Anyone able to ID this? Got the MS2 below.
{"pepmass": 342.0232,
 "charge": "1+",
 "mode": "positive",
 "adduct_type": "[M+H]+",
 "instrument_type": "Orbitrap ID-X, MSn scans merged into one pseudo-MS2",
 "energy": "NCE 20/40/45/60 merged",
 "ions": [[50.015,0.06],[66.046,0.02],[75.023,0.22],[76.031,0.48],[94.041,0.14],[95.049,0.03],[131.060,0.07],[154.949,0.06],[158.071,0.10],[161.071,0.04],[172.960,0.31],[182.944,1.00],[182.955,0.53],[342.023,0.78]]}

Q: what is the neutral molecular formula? C16H12BrN3O. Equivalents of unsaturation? 12. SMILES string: O=C(Nc1ccc(-c2ccn[nH]2)cc1)c1ccc(Br)cc1.
